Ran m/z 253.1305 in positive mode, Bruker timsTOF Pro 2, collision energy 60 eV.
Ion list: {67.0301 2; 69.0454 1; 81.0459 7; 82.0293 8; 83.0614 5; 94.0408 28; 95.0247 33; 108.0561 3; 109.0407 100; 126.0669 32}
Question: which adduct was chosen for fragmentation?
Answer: [M+H]+
Question: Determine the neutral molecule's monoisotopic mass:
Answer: 252.1222
Question: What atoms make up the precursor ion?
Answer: C11H17N4O3+
Question: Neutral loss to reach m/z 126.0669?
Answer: C6H9NO2
Question: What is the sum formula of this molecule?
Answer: C11H16N4O3
Question: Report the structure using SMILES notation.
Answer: COc1nccc(NC(=O)NC2(CO)CCC2)n1
